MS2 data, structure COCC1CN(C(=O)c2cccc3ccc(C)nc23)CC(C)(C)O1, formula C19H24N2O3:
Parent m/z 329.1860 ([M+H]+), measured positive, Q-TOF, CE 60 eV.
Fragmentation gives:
* mz: 89.0396 | abundance: 2
* mz: 115.0550 | abundance: 100
* mz: 140.0502 | abundance: 5
* mz: 141.0580 | abundance: 5
* mz: 142.0659 | abundance: 70
* mz: 170.0607 | abundance: 36
